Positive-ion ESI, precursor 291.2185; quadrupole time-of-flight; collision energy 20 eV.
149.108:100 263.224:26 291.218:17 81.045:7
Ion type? [M+H]+
neutral_monoisotopic_mass: 290.2107
Which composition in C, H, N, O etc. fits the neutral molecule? C16H26N4O
Detected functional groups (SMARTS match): lactam, tertiary amine, piperazine, pyrazole
2D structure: CC(C)C1C(=O)NCCN1Cc1ccn(C2CCCC2)n1
